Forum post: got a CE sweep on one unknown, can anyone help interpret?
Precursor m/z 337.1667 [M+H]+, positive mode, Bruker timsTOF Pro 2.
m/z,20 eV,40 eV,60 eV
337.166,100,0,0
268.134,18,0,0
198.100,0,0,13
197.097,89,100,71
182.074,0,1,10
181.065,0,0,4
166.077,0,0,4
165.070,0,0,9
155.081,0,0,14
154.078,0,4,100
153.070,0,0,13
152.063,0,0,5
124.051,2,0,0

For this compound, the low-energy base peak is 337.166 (C19H21N4O2+) and the high-energy base peak is 154.078 (C12H10+).
1. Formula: C19H20N4O2
2. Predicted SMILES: COc1cccc(-c2ccc(CNC(=O)CCn3cncn3)cc2)c1
